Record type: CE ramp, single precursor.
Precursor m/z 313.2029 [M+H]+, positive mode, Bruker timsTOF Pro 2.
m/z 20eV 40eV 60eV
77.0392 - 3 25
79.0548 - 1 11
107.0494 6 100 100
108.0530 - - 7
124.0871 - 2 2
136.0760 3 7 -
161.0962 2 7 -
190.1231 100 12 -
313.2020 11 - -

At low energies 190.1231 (C12H16NO+) dominates the spectrum; 107.0494 (C7H7O+) does so at high energies.
{"formula": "C18H24N4O", "smiles": "Cn1c(CN(Cc2cccc(O)c2)CC2CC2)nnc1C1CC1"}
